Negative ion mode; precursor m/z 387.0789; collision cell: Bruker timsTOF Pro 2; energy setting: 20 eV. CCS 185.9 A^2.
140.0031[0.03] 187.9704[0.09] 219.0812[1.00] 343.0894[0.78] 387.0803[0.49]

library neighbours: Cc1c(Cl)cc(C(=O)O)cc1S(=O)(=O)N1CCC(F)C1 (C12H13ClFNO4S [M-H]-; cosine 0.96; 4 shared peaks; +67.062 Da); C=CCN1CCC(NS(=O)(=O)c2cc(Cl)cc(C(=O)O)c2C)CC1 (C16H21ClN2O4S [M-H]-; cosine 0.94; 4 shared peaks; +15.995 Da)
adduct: [M-H]-
formula: C16H21ClN2O5S
precursor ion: C16H20ClN2O5S-
fragments: 343.0894 C15H20ClN2O3S-, 219.0812 C8H15N2O3S-, 187.9704 C7H5ClO2S-
smiles: Cc1c(C(=O)O)cc(Cl)cc1S(=O)(=O)N1CCC2OCCN(C)C2C1
